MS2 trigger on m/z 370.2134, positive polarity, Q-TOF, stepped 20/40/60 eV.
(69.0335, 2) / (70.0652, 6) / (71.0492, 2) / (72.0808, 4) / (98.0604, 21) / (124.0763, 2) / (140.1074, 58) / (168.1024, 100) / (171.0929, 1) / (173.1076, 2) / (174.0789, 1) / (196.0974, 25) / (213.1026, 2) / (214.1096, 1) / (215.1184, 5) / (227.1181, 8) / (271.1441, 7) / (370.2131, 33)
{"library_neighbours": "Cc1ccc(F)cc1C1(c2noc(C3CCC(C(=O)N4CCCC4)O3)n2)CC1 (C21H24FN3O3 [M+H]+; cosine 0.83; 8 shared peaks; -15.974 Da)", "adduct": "[M+H]+", "neutral_mass": "369.2052", "formula": "C21H27N3O3", "precursor_ion": "C21H28N3O3+", "fragments": "196.0974 C10H14NO3+; 168.1024 C9H14NO2+; 140.1074 C8H14NO+", "groups": "amide; aniline nitrogen; benzene ring; pyrrolidine", "smiles": "O=C(C1CCC(C(=O)N2CCN(C3CC3)c3ccccc32)O1)N1CCCC1"}
